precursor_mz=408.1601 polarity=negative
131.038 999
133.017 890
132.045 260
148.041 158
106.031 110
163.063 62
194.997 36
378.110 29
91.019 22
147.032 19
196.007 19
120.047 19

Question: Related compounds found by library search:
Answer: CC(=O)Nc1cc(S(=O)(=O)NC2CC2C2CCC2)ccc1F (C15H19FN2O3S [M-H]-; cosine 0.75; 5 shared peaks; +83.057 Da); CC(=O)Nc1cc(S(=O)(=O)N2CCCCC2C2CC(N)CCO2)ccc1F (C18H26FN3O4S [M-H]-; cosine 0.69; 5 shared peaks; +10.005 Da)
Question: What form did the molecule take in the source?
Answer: [M-H]-
Question: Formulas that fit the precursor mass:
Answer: C15H23F4N7S (+0.5 ppm), C19H27N3O5S (+0.6 ppm), C15H28F5N3S2 (+7.1 ppm), C22H21F2N5O (-9.9 ppm); 123 CHNOPSFCl formulas within 10 ppm
Question: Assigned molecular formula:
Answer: C19H27N3O5S
Question: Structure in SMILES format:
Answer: COc1ccc(S(=O)(=O)N2CCCCC2C(=O)N2CCCC2)cc1NC(C)=O
Question: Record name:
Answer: N-(2-methoxy-5-{[2-(pyrrolidine-1-carbonyl)piperidin-1-yl]sulfonyl}phenyl)acetamide
Question: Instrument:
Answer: Bruker timsTOF Pro 2
Question: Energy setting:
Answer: 60 eV
Question: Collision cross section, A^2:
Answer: 191.2
